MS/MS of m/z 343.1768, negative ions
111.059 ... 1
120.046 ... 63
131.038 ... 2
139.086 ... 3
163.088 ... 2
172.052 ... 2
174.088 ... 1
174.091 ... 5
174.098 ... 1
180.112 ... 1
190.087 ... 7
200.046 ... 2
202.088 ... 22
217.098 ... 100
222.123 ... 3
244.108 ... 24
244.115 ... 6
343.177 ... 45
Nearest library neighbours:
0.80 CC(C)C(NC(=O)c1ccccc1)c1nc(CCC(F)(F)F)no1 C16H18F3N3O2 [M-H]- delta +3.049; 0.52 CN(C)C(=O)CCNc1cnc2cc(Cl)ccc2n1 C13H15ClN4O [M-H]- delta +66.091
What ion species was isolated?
[M-H]-
Possible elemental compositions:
C17H28O7 (+1.7 ppm), C18H24N4O3 (-2.2 ppm), C17H32Cl2F2 (-2.4 ppm), C12H30Cl2N6O (-5.1 ppm), C13H24N6O5 (+9.5 ppm); 45 CHNOPSFCl formulas within 10 ppm
Write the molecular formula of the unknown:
C18H24N4O3
Precursor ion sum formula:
C18H23N4O3-
Inferred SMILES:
CC(=O)NC(C)(C)c1noc(C(NC(=O)c2ccccc2)C(C)C)n1
Instrument:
Bruker timsTOF Pro 2
Which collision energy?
20/40/60 eV combined
Collision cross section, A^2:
190.7
